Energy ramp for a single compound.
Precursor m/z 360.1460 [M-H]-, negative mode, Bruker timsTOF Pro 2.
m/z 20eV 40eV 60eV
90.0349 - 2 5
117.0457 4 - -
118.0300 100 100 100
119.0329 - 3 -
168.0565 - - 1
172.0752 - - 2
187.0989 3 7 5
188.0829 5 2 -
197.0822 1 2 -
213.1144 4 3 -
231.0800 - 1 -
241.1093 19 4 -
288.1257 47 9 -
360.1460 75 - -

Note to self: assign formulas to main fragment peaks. 288.1257 C17H14N5-; 241.1093 C13H13N4O-; 118.0300 C7H4NO-
Top-ranked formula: C20H19N5O2
2D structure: CCc1n[nH]c(-c2ccccc2NC(=O)C(C)Oc2ccc(C#N)cc2)n1
